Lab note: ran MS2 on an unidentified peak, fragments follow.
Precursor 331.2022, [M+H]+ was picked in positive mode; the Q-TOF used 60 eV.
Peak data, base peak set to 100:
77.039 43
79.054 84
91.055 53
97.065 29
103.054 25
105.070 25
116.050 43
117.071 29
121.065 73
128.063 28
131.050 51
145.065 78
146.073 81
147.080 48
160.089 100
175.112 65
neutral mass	330.1943
precursor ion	C19H27N2O3+
fragments	160.089 C11H12O+, 146.073 C10H10O+, 79.054 C6H7+
diagnostic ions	91.055 = benzyl/tropylium, 77.039 = phenyl
formula	C19H26N2O3
rdbe	8
groups	methoxy, urea, benzene ring
smiles	c12ccc(OC)cc1CCCC2CNC(=O)NC1CC2CCC1O2
